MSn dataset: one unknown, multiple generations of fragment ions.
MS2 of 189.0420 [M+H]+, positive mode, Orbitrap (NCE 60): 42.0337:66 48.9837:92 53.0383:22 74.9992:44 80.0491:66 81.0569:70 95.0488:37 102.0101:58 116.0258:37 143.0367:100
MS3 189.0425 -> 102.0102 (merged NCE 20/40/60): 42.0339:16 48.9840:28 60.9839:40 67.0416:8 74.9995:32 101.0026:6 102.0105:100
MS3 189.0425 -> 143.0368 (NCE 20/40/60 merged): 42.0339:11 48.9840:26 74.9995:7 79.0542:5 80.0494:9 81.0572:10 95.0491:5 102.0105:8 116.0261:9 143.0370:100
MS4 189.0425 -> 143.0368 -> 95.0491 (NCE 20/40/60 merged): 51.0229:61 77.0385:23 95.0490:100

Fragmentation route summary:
C7H10ClN2O2+ -(CH2O2)-> C6H8ClN2+
{"formula": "C7H9ClN2O2", "smiles": "Cc1nn(CC(=O)O)c(C)c1Cl"}
